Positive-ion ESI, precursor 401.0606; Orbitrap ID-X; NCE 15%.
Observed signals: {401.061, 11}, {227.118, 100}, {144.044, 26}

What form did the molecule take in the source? [M+H]+
Chemical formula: C18H17BrN4O2
Structure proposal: O=C(c1cc2ccccn2c1)N1CCCC(Oc2ncc(Br)cn2)C1
